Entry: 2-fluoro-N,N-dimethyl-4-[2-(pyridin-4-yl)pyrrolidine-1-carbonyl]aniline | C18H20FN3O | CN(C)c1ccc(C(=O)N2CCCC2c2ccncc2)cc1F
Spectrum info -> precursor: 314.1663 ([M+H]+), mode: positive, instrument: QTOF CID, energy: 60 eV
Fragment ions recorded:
#mass/charge,INTENSITY
166.0668,100
123.0484,71
138.0720,61
109.0452,44
91.0545,31
118.0657,28
97.0452,26
122.0411,23
110.0525,22
117.0578,20
77.0391,17
95.0294,12
Collision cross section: 182.7
